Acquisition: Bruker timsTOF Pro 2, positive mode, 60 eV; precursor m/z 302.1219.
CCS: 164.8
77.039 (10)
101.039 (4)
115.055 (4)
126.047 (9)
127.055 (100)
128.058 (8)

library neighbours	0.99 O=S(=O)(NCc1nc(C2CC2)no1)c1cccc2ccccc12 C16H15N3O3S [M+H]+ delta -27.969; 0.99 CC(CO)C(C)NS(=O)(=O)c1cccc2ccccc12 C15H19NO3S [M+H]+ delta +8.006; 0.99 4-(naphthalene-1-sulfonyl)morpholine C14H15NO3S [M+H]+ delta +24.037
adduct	[M+H-H2O]+
neutral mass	319.1242
formula	C17H21NO3S
fragments	127.055 C10H7+; 126.047 C10H6+; 77.039 C6H5+
groups	alcohol; sulfonamide; benzene ring; pyrrolidine
smiles	CC(C)(O)C1CCCN1S(=O)(=O)c1cccc2ccccc12
